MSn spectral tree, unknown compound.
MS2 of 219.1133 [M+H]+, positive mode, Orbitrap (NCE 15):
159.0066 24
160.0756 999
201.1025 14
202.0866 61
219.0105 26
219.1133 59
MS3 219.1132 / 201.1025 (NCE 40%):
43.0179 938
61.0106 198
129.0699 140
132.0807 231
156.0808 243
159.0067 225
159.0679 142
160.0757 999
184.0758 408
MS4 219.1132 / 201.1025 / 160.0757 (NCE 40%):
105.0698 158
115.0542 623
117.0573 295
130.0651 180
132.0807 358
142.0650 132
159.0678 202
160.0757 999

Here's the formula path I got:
C12H15N2O2+, minus H2O gives C12H13N2O+, minus C2H3N gives C10H10NO+
What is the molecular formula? C12H14N2O2. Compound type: Indoles and derivatives / Hydroxyindoles. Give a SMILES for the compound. CC(=O)NCCc1c[nH]c2ccc(O)cc12. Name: N-Acetyl-5-hydroxytryptamine.
